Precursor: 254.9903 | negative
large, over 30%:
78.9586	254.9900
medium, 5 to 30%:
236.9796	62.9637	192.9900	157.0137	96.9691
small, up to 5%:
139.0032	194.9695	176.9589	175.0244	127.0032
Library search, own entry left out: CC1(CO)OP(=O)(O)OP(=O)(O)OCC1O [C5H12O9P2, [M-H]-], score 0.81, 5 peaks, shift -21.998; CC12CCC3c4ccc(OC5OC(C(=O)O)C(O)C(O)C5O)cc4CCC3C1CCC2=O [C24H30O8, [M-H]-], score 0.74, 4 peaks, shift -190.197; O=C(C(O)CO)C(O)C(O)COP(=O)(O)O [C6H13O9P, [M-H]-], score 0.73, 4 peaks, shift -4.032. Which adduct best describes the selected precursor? [M-H]-. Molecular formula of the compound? C6H9O9P. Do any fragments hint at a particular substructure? 96.9691 = dihydrogen phosphate; 78.9586 = metaphosphate. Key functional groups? lactone; alcohol; phosphate. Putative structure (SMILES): O=C1OC(C(O)CO)C(O)=C1OP(=O)(O)O. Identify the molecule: L-Ascorbic acid 2-phosphate. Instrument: Orbitrap ID-X. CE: NCE 20/30/60 merged.
